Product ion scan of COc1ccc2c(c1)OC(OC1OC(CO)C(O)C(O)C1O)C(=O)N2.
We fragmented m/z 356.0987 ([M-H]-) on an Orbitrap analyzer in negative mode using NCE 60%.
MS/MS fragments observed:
59.0135:223[C2H3O2-] 122.0244:550[C6H4NO2-] 123.0322:795[C6H5NO2-] 133.0165:246[C7H3NO2-] 138.0557:999[C7H8NO2-] 148.0400:103[C8H6NO2-] 150.0193:102[C7H4NO3-] 179.0219:163[C8H5NO4-]
